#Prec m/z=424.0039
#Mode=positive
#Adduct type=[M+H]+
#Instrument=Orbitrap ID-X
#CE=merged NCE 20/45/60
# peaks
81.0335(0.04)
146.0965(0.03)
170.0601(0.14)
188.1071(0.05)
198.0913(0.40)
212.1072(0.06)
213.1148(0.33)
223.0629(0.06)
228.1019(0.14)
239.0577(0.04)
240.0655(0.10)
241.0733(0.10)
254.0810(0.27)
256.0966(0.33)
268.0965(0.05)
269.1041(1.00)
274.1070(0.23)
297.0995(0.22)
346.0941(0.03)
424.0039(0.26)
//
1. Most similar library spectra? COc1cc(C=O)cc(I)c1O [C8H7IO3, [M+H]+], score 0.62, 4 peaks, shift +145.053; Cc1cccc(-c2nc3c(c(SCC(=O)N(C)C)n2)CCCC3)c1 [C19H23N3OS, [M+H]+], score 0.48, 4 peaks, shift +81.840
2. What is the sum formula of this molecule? C17H14INO4
3. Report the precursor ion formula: C17H15INO4+
4. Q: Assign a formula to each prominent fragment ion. 269.1041 C16H15NO3+; 256.0966 C15H14NO3+; 254.0810 C15H12NO3+
5. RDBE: 11
6. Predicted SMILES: CC(C)c1cc2oc(=O)c(I)c(O)c2c(=O)n1-c1ccccc1
